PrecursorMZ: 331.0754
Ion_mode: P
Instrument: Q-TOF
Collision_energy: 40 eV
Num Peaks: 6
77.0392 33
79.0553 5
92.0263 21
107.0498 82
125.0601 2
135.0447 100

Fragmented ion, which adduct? [M+H]+. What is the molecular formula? C16H14N2O4S. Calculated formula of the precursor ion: C16H15N2O4S+. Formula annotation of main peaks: 107.0498 C7H7O+, 92.0263 C6H4O+, 79.0553 C6H7+, 77.0392 C6H5+. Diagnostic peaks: 77.0392 = phenyl. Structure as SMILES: COc1cccc(-c2nc(-c3ccc(S(C)(=O)=O)cc3)no2)c1.
